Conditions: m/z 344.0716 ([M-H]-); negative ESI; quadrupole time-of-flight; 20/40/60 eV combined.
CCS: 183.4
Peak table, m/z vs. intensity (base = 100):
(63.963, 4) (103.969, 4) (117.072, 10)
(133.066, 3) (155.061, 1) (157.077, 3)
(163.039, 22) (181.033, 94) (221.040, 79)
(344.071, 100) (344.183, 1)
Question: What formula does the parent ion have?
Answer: C16H14N3O4S-
Question: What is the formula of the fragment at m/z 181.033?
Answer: C9H9O2S-
Question: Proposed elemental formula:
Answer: C16H15N3O4S
Question: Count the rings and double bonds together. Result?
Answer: 11
Question: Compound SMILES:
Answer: Cc1occc1-c1nnc(NS(=O)(=O)c2ccc3c(c2)CCC3)o1
